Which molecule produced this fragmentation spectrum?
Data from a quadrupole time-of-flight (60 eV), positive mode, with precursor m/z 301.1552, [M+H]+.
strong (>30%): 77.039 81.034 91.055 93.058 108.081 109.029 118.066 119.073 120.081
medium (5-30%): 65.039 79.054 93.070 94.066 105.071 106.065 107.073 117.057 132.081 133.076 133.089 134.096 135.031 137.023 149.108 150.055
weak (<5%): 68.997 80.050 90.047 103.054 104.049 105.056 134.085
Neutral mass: 300.1474
What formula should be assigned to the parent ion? C17H21N2O3+
Peak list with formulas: 120.081 C8H10N+; 118.066 C8H8N+; 91.055 C7H7+
Fragment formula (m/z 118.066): C8H8N+
m/z 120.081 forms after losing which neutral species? C9H11NO3
Characteristic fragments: 91.055 = benzyl/tropylium, 77.039 = phenyl
State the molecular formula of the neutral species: C17H20N2O3
What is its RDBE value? 9
Groups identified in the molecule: amide, phenol, aniline nitrogen, benzene ring
Deduced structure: CN(C)c1cccc(CN(C)C(=O)c2cc(O)cc(O)c2)c1
